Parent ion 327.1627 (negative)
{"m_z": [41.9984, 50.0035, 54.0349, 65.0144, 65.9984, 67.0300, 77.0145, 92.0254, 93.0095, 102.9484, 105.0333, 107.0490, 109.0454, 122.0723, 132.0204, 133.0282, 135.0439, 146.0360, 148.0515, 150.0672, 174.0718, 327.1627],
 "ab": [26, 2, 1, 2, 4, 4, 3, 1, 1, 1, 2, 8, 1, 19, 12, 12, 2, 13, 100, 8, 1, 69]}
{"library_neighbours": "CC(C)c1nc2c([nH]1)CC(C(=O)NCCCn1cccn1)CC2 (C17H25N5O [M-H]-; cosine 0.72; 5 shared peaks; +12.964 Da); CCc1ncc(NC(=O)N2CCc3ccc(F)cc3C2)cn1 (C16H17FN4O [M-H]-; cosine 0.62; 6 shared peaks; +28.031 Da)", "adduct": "[M-H]-", "neutral_mass": "328.1699", "candidate_formulas": "C12H29ClN4O2S (0.0 ppm), C18H21FN4O (+0.1 ppm), C11H29N4O3PS (+0.5 ppm), C21H20N4 (+3.6 ppm), C16H26FN2O2P (-4.9 ppm); 20 CHNOPSFCl formulas within 5 ppm", "formula": "C18H21FN4O", "diagnostic_ions": "41.9984 = cyanate", "groups": "urea; benzene ring; pyrrolidine; pyrimidine; aryl fluoride", "smiles": "CCc1ncc(NC(=O)N2CCC(Cc3ccc(F)cc3)C2)cn1", "instrument": "Orbitrap ID-X, MSn scans merged into one pseudo-MS2", "collision_energy": "merged NCE 20/40/45/60"}
